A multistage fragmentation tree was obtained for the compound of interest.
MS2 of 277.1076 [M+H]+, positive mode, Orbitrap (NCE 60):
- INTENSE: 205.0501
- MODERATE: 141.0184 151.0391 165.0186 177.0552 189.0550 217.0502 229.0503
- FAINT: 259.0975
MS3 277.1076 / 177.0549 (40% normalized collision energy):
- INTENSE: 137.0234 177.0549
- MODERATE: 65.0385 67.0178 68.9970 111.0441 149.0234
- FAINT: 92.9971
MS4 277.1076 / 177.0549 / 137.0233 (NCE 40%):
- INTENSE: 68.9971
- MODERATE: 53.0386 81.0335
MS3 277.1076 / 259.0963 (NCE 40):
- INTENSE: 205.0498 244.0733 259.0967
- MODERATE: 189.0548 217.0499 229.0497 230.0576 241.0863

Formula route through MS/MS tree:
C15H17O5+, minus C5H8O2 gives C10H9O3+, minus C3H4 gives C7H5O3+
C15H17O5+, minus H2O gives C15H15O4+
1. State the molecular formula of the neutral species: C15H16O5
2. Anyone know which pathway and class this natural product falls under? Polyketides / Chromanes
3. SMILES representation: Cc1cc(=O)c2c(O)c3c(cc2o1)OC(C(C)(C)O)C3
4. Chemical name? Visammiol
5. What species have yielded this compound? Ammi visnaga, Angelica lucida, Angelica japonica, among others
